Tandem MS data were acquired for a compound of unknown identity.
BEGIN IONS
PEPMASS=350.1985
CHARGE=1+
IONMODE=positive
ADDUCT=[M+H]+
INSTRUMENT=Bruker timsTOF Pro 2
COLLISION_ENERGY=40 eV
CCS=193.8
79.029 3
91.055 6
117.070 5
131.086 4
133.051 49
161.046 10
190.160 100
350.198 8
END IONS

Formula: C20H23N5O
Groups: amide, benzene ring, piperidine, pyrimidine
Smiles: O=C(Cc1nc2ncccn2n1)N1CCC(CCc2ccccc2)CC1
